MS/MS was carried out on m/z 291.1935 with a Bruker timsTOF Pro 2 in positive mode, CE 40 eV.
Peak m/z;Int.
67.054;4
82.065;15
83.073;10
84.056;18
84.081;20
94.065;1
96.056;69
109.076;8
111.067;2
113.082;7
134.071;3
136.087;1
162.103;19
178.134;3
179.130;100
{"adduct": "[M+H]+", "candidate_formulas": "C14H22N6O (+2.5 ppm), C12H27N4O2P (-3.2 ppm), C14H30N2S2 (+4.1 ppm), C13H26N2O5 (+7.1 ppm), C11H26N6OS (-9.2 ppm); 13 CHNOPSFCl formulas within 10 ppm", "formula": "C14H22N6O", "fragments": "179.130 C9H15N4+; 162.103 C9H12N3+; 109.076 C6H9N2+; 96.056 C4H6N3+; 84.081 C5H10N+; 84.056 C3H6N3+; 83.073 C5H9N+; 82.065 C5H8N+", "smiles": "Cc1n[nH]c(CNC2(c3noc(C(C)C)n3)CCCC2)n1", "name": "N-[(3-methyl-1H-1,2,4-triazol-5-yl)methyl]-1-[5-(propan-2-yl)-1,2,4-oxadiazol-3-yl]cyclopentan-1-amine"}
